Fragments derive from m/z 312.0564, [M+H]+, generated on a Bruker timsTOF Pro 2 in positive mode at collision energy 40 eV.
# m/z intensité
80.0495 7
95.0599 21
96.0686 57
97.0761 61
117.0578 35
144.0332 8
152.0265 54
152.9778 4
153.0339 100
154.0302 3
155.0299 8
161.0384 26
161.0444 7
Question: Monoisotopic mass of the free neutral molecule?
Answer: 311.0495
Question: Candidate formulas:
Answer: C13H14ClN3O2S (-1.3 ppm), C7H13ClF3N3O5 (-1.5 ppm), C9H15ClF4NO2P (+8.4 ppm), C9H9F4N5OS (+8.8 ppm); 72 CHNOPSFCl formulas within 10 ppm
Question: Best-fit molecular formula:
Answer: C13H14ClN3O2S
Question: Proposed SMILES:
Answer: c1(C)c(S(=O)(=O)N2CCc3cc(Cl)ccc32)cnn1C
Question: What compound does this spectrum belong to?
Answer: 5-chloro-1-[(1,5-dimethyl-1H-pyrazol-4-yl)sulfonyl]-2,3-dihydro-1H-indole
